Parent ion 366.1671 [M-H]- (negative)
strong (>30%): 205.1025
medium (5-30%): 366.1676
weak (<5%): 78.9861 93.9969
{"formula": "C15H27F2N3O3S", "fragments": "205.1025 C8H17N2O2S-", "smiles": "CS(=O)(=O)NCCC1CCCCN1C(=O)NC1CCC(F)(F)CC1", "instrument": "Bruker timsTOF Pro 2", "collision_energy": "stepped 20/40/60 eV", "ccs": "181.3"}
